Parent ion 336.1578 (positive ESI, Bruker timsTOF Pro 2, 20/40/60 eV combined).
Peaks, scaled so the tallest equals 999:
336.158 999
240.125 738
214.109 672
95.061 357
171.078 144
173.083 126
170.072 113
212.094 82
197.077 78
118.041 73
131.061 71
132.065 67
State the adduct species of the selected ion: [M+H]+
Give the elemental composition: C17H17N7O
Give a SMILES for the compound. c1cc(-n2nc(C)cc2C)ncc1-c1noc(C(C)n2ccnc2)n1
